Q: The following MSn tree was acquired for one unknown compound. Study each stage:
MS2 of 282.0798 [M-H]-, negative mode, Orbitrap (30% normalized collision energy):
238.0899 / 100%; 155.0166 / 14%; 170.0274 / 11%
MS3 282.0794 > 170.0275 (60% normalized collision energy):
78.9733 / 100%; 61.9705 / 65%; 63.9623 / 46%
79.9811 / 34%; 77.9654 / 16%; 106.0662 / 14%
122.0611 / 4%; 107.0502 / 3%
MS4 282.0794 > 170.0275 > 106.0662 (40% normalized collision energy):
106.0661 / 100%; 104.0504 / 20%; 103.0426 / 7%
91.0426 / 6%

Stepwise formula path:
C13H16NO4S- -(C6H8O2)-> C7H8NO2S-
Formula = C13H17NO4S
Smiles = Cc1ccc(S(=O)(=O)N2CCCC(C(=O)O)C2)cc1
